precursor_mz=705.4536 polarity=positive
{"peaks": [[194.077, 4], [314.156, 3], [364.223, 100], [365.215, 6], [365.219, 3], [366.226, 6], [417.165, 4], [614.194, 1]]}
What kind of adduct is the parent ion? [2M+Na]+. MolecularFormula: C17H31N3O4. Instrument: Bruker timsTOF Pro 2. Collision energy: stepped 20/40/60 eV. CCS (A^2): 272.9.
